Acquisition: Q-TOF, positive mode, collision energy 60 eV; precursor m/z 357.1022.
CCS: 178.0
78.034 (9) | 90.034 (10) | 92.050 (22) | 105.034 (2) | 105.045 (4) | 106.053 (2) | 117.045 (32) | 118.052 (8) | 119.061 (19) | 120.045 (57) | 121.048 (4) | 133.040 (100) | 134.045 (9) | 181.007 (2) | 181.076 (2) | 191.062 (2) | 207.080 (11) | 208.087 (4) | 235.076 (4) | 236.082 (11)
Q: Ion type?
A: [M+H]+
Q: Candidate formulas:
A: C17H16N4O3S (+1.7 ppm), C11H18F2N4O5S (-4.7 ppm), C14H14F2N4O5 (+4.8 ppm), C14H17F5N2OS (-9.1 ppm); 115 CHNOPSFCl formulas within 10 ppm
Q: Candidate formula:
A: C17H16N4O3S
Q: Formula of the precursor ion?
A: C17H17N4O3S+
Q: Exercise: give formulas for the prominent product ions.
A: 133.040 C7H5N2O+; 120.045 C7H6NO+; 119.061 C7H7N2+; 117.045 C7H5N2+; 92.050 C6H6N+
Q: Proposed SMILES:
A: C=CCNC(=O)c1ccccc1NS(=O)(=O)c1c[nH]c2ncccc12
